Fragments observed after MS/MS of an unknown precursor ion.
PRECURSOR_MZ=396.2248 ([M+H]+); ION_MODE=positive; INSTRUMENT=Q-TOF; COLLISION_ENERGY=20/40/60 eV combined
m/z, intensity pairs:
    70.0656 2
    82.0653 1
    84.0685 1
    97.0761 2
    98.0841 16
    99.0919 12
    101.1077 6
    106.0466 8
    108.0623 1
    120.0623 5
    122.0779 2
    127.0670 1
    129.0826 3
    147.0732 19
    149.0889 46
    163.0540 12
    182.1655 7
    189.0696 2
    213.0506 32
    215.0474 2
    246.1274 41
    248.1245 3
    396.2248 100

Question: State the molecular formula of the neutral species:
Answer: C16H31F2N5O2S
Question: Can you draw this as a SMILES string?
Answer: C1CN(CC(F)F)CCN1S(=O)(=O)N1CCC(N2CCN(C)CC2)CC1
